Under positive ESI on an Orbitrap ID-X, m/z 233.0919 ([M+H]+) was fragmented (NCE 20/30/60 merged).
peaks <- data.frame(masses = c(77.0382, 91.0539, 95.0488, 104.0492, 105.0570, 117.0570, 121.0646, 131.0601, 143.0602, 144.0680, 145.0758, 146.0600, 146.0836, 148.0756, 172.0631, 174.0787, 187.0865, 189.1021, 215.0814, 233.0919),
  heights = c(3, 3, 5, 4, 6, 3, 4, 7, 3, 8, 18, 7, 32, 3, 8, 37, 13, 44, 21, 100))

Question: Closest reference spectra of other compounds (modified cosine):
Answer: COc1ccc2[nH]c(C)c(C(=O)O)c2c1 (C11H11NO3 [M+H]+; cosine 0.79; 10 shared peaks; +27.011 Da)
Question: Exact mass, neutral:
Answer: 232.0848
Question: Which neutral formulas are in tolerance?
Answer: C12H12N2O3 (-0.7 ppm), C9H16ClF3O (+1.9 ppm), C7H13ClN6O (+3.0 ppm), C6H13N6O2P (+3.7 ppm); 8 CHNOPSFCl formulas within 5 ppm
Question: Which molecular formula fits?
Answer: C12H12N2O3
Question: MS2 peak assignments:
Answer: 215.0814 C12H11N2O2+, 189.1021 C11H13N2O+, 174.0787 C10H10N2O+, 146.0836 C9H10N2+, 145.0758 C9H9N2+
Question: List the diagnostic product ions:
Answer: 77.0382 = phenyl
Question: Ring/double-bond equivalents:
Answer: 8
Question: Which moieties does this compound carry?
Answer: carboxylic acid; methoxy; benzene ring; pyrazole
Question: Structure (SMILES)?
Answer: COc1ccc(-n2nc(C(=O)O)cc2C)cc1
